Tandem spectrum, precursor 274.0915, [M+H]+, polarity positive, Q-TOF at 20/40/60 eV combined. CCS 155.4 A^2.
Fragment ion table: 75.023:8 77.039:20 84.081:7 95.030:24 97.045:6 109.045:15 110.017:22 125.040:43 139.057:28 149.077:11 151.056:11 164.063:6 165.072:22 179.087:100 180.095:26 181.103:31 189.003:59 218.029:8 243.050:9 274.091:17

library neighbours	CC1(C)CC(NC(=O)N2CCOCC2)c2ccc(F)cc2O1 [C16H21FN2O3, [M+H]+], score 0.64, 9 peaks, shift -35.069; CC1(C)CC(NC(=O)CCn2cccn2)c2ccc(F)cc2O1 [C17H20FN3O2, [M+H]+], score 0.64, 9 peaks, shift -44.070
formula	C12H16FNO3S
fragments	189.003 C7H6FO3S+, 125.040 C7H6FO+, 95.030 C6H4F+
diagnostic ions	109.045 = fluorobenzyl
groups	methoxy; sulfonamide; benzene ring; aryl fluoride
smiles	c1c(S(=O)(=O)N(C)CC(=C)C)ccc(F)c1OC
